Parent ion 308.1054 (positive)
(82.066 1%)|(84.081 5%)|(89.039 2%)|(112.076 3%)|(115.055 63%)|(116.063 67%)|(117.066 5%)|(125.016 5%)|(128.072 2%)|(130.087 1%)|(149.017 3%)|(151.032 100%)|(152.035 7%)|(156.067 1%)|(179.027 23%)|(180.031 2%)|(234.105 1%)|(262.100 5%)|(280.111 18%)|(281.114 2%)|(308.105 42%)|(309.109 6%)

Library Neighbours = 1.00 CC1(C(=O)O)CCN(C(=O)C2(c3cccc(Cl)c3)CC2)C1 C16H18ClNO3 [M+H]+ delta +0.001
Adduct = [M+H]+
Neutral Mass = 307.0975
Formula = C16H18ClNO3
Fragments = 280.111 C15H19ClNO2+; 179.027 C10H8ClO+; 151.032 C9H8Cl+; 116.063 C9H8+; 115.055 C9H7+
Diagnostic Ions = 125.016 = chlorobenzyl
Smiles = CC1(C(=O)O)CCN(C(=O)C2(c3ccc(Cl)cc3)CC2)C1
Instrument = Bruker timsTOF Pro 2
Collision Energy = stepped 20/40/60 eV
Ccs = 170.0
